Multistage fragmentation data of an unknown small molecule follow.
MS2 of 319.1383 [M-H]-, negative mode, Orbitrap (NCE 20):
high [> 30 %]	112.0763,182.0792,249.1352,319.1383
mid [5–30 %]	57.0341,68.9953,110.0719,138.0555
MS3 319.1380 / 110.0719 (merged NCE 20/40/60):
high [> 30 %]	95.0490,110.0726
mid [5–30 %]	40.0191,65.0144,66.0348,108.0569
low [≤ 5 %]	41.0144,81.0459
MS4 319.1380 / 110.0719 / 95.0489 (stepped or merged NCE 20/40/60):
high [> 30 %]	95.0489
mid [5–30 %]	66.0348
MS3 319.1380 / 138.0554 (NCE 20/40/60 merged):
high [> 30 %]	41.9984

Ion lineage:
C13H18F3N4O2-, minus C8H10F3NO2 gives C5H8N3-, minus CH3 gives C4H5N3-
C13H18F3N4O2-, minus C6H10F3N3 gives C7H8NO2-
{"formula": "C13H19F3N4O2", "smiles": "Cc1cc(NC(=O)N2CCCC(O)(C(F)(F)F)CC2)n(C)n1"}
